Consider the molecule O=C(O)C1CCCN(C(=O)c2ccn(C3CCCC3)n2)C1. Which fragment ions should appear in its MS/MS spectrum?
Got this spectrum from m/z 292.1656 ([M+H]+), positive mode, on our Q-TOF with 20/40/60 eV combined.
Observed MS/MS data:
| m/z | rel. int. | ion |
|---|---|---|
| 84.0808 | 3 | C5H10N+ |
| 95.0244 | 100 | C4H3N2O+ |
| 112.0761 | 6 | C6H10NO+ |
| 163.0874 | 92 | C9H11N2O+ |
| 206.0927 | 4 | C10H12N3O2+ |
| 224.1034 | 3 | C10H14N3O3+ |
| 274.1556 | 9 | C15H20N3O2+ |
| 292.1664 | 99 | C15H22N3O3+ |
